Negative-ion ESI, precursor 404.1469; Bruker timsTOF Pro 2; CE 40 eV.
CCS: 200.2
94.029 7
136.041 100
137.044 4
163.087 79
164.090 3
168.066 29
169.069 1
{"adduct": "[M+HCOO]-", "formula": "C18H21N3O5", "fragments": "168.066 C8H10NO3-, 163.087 C9H11N2O-, 136.041 C7H6NO2-", "smiles": "COC(=O)c1cc(CNC(=O)NCCNC(=O)c2ccccc2)oc1C"}
